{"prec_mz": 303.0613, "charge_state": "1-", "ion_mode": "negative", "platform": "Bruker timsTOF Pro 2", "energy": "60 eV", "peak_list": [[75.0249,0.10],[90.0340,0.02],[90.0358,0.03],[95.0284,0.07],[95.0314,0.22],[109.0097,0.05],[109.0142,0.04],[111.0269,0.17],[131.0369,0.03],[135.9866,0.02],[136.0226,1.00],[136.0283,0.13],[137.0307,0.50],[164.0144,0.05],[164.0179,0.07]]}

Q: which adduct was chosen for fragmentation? [M-H]-
Formula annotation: C15H13FN2O2S
What's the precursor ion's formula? C15H12FN2O2S-
Fragment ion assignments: 137.0307 C7H7NS-; 136.0226 C7H6NS-; 95.0314 C6H4F-
SMILES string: NC(=O)c1c(NC(=O)c2ccccc2F)sc2c1CCC2
